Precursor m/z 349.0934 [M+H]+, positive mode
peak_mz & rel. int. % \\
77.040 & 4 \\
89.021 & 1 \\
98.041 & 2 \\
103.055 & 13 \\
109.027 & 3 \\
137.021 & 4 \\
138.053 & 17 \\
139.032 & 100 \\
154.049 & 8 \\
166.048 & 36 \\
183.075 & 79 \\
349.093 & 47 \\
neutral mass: 348.0852
candidate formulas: C11H26ClN2O2PS2 (-0.2 ppm), C15H16ClF3N2O2 (+2.5 ppm), C19H8N8 (-3.1 ppm), C12H25ClO5S2 (+8.4 ppm), C8H15F3N6O4S (+9.7 ppm); 108 CHNOPSFCl formulas within 10 ppm
formula: C15H16ClF3N2O2
fragments: 166.048 C6H7F3NO+, 154.049 C5H7F3NO+, 138.053 C5H7F3N+, 137.021 C5H4F3O+
smiles: c1(C)cccc(CC(=O)N2CC(C(N)=O)C(C(F)(F)F)C2)c1Cl
name: (3S,4S)-1-[2-(2-chloro-3-methylphenyl)acetyl]-4-(trifluoromethyl)pyrrolidine-3-carboxamide
instrument: Bruker timsTOF Pro 2
collision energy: 20/40/60 eV combined
ccs: 171.1
